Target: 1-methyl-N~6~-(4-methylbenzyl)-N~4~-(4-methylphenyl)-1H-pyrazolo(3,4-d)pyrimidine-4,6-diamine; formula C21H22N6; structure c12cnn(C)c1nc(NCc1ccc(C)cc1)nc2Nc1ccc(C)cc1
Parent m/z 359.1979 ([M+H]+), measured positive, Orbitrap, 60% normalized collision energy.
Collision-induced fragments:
peak_mz <- c(105.0694, 79.0538, 103.0537, 238.1082)
i <- c(999, 81, 47, 23)
label <- c("C8H9+", "C6H7+", "C8H7+", "C13H12N5+")
